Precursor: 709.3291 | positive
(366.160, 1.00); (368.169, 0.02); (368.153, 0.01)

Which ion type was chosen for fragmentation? [2M+Na]+
Best-fit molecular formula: C19H22FN3O2
Proposed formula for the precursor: C38H44F2N6NaO4+
Instrument: Bruker timsTOF Pro 2
CE: 20 eV
CCS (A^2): 265.8
